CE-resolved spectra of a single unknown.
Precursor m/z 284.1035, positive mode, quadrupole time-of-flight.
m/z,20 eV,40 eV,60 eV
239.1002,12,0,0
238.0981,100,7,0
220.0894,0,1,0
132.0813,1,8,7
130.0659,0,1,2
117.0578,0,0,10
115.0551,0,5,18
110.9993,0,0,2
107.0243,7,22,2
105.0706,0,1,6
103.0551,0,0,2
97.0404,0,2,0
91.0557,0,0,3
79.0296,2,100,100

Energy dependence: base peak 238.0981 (C14H12N3O+) at low CE -> 79.0296 (C4H3N2+) at high CE.
Precursor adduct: [M+H]+. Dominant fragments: 238.0981 C14H12N3O+, 117.0578 C8H7N+, 115.0551 C9H7+, 107.0243 C5H3N2O+, 79.0296 C4H3N2+. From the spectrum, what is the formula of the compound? C15H13N3O3. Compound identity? 2-(pyrazine-2-carbonyl)-1,2,3,4-tetrahydroisoquinoline-1-carboxylic acid. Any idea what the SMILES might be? O=C(O)C1c2ccccc2CCN1C(=O)c1cnccn1.
